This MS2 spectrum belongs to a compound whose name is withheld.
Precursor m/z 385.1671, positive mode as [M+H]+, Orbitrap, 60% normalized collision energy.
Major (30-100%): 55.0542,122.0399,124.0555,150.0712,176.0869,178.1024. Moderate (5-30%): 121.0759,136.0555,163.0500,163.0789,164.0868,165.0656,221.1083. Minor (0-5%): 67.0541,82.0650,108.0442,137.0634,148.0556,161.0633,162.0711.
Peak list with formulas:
178.1024 C11H13FN+, 176.0869 C11H11FN+, 150.0712 C9H9FN+, 124.0555 C7H7FN+, 55.0542 C4H7+
Which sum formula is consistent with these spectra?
C20H21FN4O3
Unsaturation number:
12
SMILES:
Cn1c(=O)oc2cc(NC(=O)NCC3CCN(c4ccc(F)cc4)C3)ccc21
